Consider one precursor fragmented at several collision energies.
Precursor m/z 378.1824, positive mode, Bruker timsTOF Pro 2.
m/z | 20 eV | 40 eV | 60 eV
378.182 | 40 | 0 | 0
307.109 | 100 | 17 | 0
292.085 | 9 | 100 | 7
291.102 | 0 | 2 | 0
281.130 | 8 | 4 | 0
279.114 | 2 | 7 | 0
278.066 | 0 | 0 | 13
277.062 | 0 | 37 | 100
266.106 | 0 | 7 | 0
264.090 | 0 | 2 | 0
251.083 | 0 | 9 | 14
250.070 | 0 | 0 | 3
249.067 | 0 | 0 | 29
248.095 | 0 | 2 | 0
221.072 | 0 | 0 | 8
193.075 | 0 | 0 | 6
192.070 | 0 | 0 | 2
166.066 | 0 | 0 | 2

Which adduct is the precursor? [M+H]+
Predicted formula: C22H23N3O3
Propose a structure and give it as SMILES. COc1ccc(OC)c(-c2nn(-c3ccccc3)cc2C(=O)NCC2CC2)c1
Which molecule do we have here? N-(cyclopropylmethyl)-3-(2,5-dimethoxyphenyl)-1-phenyl-1H-pyrazole-4-carboxamide
